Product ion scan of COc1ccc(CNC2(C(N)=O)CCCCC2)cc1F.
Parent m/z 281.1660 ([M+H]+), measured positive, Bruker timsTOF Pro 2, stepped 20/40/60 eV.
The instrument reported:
strong (>30%): 139.0562
medium (5-30%): 77.0389 96.0375 105.0342
weak (<5%): 109.0454 124.0327
Ion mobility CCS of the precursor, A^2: 167.3
